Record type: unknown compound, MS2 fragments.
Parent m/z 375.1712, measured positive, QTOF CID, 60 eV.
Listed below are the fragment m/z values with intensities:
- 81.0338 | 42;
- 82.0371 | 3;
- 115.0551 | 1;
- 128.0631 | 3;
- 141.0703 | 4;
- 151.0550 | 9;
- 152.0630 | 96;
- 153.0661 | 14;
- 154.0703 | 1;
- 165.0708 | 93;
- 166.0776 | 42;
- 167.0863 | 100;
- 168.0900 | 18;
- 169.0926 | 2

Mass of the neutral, [M+H]+ basis: 375.1712 - 1.0073 = 374.1639 Da
Of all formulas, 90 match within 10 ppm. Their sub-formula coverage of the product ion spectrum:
C16H22N8OS +0.5 ppm, 82%
C20H23FN2O4 -0.7 ppm, 89%
C21H27O4P -2.1 ppm, 81%
C23H22N2O3 +2.4 ppm, 89%
Parsimony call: C23H22N2O3 (+2.4 ppm, RDBE 14) beats C20H23FN2O4, which covers the fragments equally but needs more heteroatom kinds.
Fragment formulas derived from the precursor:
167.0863 C13H11+, loss of C10H12N2O3
165.0708 C13H9+, loss of C10H14N2O3
81.0338 C5H5O+, loss of C18H18N2O2
The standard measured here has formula C23H22N2O3 and structure O=C(NC(c1ccccc1)c1ccccc1)C1CC(=O)N(Cc2ccco2)C1.
